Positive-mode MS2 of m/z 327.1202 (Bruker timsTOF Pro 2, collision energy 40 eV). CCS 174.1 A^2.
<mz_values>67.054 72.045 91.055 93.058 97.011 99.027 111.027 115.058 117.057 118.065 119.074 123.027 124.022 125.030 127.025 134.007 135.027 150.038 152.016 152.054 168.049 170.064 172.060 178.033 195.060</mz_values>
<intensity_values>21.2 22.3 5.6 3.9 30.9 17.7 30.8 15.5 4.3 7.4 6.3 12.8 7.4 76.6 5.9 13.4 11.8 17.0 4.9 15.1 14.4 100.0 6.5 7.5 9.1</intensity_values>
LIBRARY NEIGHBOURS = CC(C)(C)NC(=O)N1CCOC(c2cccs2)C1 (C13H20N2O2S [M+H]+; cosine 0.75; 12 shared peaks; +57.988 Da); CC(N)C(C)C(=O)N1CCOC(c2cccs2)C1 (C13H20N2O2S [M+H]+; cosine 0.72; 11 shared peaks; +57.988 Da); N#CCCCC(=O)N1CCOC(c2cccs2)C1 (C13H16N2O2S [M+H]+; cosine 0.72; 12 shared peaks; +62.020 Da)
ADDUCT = [M+H]+
FORMULA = C15H22N2O2S2
GROUPS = urea, thioether, morpholine, thiophene
SMILES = C1COC(c2cccs2)CN1C(=O)NC1CCC(SC)C1
NAME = N-[3-(methylsulfanyl)cyclopentyl]-2-(thiophen-2-yl)morpholine-4-carboxamide
